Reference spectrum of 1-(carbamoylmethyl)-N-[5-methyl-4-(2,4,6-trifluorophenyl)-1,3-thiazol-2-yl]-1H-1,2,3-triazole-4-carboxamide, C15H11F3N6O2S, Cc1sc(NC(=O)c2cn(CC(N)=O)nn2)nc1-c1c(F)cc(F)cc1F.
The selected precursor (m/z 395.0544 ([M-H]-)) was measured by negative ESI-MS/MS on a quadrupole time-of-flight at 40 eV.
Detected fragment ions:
strong (>30%): 123.0202 163.9929 196.0042 222.0066 223.0154 243.0216
medium (5-30%): 65.9984 138.0147 181.0193 187.9975 203.0087 208.0046 227.0081 247.0140 256.0350 267.0206 276.0421 284.0302 289.0128
weak (<5%): 255.0276
